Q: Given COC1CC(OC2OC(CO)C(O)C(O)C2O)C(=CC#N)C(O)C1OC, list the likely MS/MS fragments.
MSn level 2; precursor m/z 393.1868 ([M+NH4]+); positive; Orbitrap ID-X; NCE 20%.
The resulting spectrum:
strong (>30%): 164.071 [C9H10NO2+] 214.108 [C10H16NO4+]
medium (5-30%): 61.028 [C2H5O2+] 104.049 [C7H6N+] 150.055 [C8H8NO2+] 182.081 [C9H12NO3+] 196.097 [C10H14NO3+] 376.160 [C16H26NO9+]
